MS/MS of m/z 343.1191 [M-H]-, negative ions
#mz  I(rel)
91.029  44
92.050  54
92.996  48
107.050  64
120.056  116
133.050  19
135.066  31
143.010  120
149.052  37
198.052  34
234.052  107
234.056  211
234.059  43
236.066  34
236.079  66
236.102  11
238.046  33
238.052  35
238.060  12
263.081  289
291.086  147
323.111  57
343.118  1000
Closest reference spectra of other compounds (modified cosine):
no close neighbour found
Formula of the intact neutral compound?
C15H16F4N4O
Which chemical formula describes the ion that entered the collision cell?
C15H15F4N4O-
Assign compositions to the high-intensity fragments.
323.111 C15H14F3N4O-; 291.086 C14H10F3N4-; 234.056 C10H8F4NO-; 143.010 C7H2F3-; 120.056 C6H6N3-
Which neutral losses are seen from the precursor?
FH (hydrogen fluoride) to 323.111
Identity:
4-[(3S,4S)-1-{[2-fluoro-5-(trifluoromethyl)phenyl]methyl}-4-methoxypyrrolidin-3-yl]-1H-1,2,3-triazole
Canonical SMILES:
n1n[nH]cc1C1CN(Cc2cc(C(F)(F)F)ccc2F)CC1OC
Which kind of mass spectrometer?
Bruker timsTOF Pro 2
Energy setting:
20/40/60 eV combined
Collision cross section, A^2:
181.4
